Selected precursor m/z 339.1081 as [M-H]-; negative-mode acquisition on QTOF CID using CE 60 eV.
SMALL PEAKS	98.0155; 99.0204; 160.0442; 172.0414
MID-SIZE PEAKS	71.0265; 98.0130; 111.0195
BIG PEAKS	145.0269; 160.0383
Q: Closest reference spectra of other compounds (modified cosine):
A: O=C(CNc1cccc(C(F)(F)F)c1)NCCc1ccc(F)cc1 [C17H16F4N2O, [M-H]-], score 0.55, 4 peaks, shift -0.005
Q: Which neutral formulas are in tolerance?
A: C15H15F3N4O2 (+2.0 ppm), C15H24ClF2O2P (-4.9 ppm), C10H21F4N2O4P (-6.3 ppm), C8H20F4N6S2 (+7.9 ppm); 78 CHNOPSFCl formulas within 10 ppm
Q: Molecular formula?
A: C15H15F3N4O2
Q: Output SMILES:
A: O=C(CNc1cccc(C(F)(F)F)c1)NCc1nc(C2CC2)no1
Q: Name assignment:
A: N-[(3-cyclopropyl-1,2,4-oxadiazol-5-yl)methyl]-2-{[3-(trifluoromethyl)phenyl]amino}acetamide
